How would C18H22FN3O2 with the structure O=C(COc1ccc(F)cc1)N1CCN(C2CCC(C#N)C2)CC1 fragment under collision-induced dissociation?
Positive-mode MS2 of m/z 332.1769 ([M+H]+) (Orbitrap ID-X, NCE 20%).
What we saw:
up to 5%: 192.1492 [C11H18N3+], 196.0768 [C10H11FNO2+], 222.0922 [C12H13FNO2+], 239.1190 [C12H16FN2O2+]
5 to 30%: 136.0991 [C8H12N2+], 180.1493 [C10H18N3+], 289.1348 [C16H18FN2O2+]
over 30%: 332.1768 [C18H23FN3O2+]
